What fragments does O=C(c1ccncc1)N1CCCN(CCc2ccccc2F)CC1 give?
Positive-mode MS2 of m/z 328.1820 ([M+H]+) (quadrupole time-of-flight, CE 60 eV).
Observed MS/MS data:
77.039 31 C6H5+
78.035 61
97.045 2 C6H6F+
102.047 3
103.055 100 C8H7+
106.029 90 C6H4NO+
121.045 2 C8H6F+
123.061 45 C8H8F+
CCS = 173.6
